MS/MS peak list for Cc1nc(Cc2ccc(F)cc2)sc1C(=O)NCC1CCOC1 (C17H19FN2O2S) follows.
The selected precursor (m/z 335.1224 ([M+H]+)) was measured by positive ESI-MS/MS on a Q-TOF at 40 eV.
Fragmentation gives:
       质荷比       相对强度
   70.9953          2
   83.0494         19
   85.0108          3
  109.0452         14
  112.0222        100
  126.0380          4
  136.0563          2
  140.0173          8
  153.0175          4
  162.0721          3
  169.0437          4
  206.0444         18
  208.0598         38
  234.0392         58
  263.0660          9
  335.1238         44
